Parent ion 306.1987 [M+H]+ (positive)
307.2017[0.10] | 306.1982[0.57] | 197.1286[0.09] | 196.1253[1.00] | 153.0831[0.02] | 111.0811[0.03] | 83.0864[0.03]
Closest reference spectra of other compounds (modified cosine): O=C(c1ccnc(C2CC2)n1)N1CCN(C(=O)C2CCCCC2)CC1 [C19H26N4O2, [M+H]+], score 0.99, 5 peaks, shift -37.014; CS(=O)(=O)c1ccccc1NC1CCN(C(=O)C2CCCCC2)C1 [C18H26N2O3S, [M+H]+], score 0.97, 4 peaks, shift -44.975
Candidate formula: C17H24FN3O
What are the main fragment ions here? 196.1253 C10H15FN3+, 83.0864 C6H11+
What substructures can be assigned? amide; pyridine; aryl fluoride
Translate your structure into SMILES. O=C(CC1CCCC1)N1CCCN(c2cccc(F)n2)CC1
MS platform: Bruker timsTOF Pro 2
Collision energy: 20 eV
